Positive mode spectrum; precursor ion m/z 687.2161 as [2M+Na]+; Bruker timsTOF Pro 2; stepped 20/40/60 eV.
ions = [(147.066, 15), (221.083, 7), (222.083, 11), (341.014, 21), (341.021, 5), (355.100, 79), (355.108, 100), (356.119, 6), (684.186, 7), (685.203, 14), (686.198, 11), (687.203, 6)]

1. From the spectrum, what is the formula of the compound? C15H16F4N2O2
2. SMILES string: CC(=O)Nc1ccc(F)c(C(=O)N2CCCC(C(F)(F)F)C2)c1
